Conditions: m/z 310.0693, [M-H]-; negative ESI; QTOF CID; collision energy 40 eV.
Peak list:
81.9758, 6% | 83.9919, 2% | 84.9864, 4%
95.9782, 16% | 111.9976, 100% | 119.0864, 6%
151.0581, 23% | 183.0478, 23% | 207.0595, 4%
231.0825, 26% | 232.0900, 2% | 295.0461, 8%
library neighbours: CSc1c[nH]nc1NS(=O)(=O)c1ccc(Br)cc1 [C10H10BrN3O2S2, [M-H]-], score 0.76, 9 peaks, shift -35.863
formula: C13H17N3O2S2
smiles: CSc1c[nH]nc1NS(=O)(=O)c1cccc(C(C)C)c1
name: N-[4-(methylsulfanyl)-1H-pyrazol-3-yl]-3-(propan-2-yl)benzene-1-sulfonamide
